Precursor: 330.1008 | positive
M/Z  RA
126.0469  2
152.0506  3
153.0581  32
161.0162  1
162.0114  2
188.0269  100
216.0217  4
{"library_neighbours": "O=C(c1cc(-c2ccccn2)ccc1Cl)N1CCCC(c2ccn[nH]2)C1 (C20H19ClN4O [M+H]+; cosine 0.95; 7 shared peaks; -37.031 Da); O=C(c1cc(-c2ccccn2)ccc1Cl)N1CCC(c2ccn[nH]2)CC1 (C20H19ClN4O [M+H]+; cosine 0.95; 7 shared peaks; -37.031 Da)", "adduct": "[M+H]+", "candidate_formulas": "C17H16ClN3O2 (+1.3 ppm), C15H12FN5O3 (+3.4 ppm), C10H18F2N3O5P (-5.1 ppm), C10H21ClFN5S2 (+7.4 ppm), C14H16FNO7 (+7.4 ppm); 61 CHNOPSFCl formulas within 10 ppm", "formula": "C17H16ClN3O2", "fragments": "216.0217 C12H7ClNO+; 188.0269 C11H7ClN+; 153.0581 C11H7N+; 152.0506 C11H6N+", "smiles": "NC(=O)C1CCCN1C(=O)c1cc(-c2ccccn2)ccc1Cl", "instrument": "Bruker timsTOF Pro 2", "collision_energy": "60 eV", "ccs": "170.2"}
